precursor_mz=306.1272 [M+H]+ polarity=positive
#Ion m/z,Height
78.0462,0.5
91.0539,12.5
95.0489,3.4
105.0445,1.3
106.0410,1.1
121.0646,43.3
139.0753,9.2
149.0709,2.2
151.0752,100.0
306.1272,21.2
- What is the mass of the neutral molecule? 305.1198
- Deduce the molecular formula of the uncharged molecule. C15H19N3O2S
- Which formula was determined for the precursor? C15H20N3O2S+
- Any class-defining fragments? 121.0646 = methoxybenzyl; 91.0539 = benzyl/tropylium
- Enter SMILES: COc1ccc(CNc2nc(SC)ncc2C)c(OC)c1
- Identity: N-[(2,4-dimethoxyphenyl)methyl]-5-methyl-2-(methylsulfanyl)pyrimidin-4-amine
- Instrument: Orbitrap ID-X
- Which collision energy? merged NCE 20/30/60
